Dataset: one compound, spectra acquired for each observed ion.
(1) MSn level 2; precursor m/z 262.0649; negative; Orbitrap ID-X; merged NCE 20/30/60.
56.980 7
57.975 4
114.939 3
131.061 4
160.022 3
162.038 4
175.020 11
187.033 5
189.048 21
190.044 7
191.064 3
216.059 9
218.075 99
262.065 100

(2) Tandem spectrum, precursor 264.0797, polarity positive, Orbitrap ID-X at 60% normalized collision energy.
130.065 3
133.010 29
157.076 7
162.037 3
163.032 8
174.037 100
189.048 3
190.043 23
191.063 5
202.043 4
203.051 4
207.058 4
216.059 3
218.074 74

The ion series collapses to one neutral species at 263.0722 from 262.0649 as [M-H]-, 263.0724 from 264.0797 as [M+H]+.
Neutral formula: C12H13N3O2S
Identify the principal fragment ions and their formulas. from the [M+H]+ precursor, 218.074 C11H12N3S+, 191.063 C10H11N2S+, 190.043 C9H8N3S+, 174.037 C10H8NS+, 163.032 C8H7N2S+
Molecular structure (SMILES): O=C(O)CNc1ncnc2sc3c(c12)CCCC3
